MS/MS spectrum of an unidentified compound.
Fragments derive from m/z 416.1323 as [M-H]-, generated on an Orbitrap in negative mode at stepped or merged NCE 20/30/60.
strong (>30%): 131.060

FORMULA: C23H17F2N5O
SMILES: n1c(-c2ccc(C)cc2)cc(C(F)F)n2ncc(C(=O)n3c(C)nc4ccccc43)c12
NAME: 7-(difluoromethyl)-3-[(2-methyl-1H-benzimidazol-1-yl)carbonyl]-5-(4-methylphenyl)pyrazolo[1,5-a]pyrimidine
